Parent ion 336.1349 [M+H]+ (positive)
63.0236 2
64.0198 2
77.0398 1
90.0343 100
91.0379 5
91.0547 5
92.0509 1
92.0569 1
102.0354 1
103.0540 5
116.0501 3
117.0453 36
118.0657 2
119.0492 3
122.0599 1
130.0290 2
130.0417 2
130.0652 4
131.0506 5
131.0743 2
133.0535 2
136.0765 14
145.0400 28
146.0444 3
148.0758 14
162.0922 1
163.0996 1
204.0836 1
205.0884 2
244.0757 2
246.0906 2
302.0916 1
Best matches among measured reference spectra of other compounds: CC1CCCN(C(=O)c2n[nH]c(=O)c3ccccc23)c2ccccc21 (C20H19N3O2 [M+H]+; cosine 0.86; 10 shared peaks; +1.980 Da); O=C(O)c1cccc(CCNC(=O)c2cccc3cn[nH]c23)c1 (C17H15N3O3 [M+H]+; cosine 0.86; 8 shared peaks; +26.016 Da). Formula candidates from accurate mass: C14H20F3N3OS (-0.9 ppm), C10H19FN7O3P (+1.6 ppm), C19H17N3O3 (+1.9 ppm), C17H19F2N3S (+2.5 ppm), C11H21N5O5S (+3.8 ppm); 59 CHNOPSFCl formulas within 10 ppm. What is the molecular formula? C19H17N3O3. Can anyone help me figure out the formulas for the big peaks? 148.0758 C9H10NO+; 145.0400 C8H5N2O+; 136.0765 C8H10NO+; 131.0506 C9H7O+; 117.0453 C7H5N2+; 103.0540 C8H7+; 91.0547 C7H7+; 90.0343 C6H4N+. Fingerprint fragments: 91.0547 = benzyl/tropylium. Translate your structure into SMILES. CC1CCN(C(=O)c2n[nH]c(=O)c3ccccc23)c2c(O)cccc21. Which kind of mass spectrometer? Bruker timsTOF Pro 2. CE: 60 eV. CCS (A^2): 171.8.
